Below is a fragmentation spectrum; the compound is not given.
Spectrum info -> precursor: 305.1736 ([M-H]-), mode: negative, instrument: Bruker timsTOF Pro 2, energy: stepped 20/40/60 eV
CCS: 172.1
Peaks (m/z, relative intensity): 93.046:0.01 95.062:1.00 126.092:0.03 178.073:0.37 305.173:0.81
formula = C14H22N6O2
smiles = O=C(NCc1nnnn1CC1CC1)N1CCOCC1C1CC1
